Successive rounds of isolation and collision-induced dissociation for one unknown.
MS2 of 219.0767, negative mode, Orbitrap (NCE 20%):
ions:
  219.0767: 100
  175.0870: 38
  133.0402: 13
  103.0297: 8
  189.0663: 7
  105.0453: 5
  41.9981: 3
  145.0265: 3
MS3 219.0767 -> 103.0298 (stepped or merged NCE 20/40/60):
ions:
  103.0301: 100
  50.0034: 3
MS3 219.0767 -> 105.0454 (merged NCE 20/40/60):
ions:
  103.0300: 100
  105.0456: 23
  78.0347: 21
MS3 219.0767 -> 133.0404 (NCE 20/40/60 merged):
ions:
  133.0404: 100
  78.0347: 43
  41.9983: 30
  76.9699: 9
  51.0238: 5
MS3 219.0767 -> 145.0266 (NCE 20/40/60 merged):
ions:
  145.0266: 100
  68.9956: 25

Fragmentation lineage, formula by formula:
C11H11N2O3- -(C5H8O3)-> C6H3N2-
C11H11N2O3- -(C5H6O3)-> C6H5N2-
C11H11N2O3- -(C4H6O2)-> C7H5N2O-
adduct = [M-H]-
formula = C11H12N2O3
smiles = O=C(O)C1CC(=O)N(Cc2cccnc2)C1
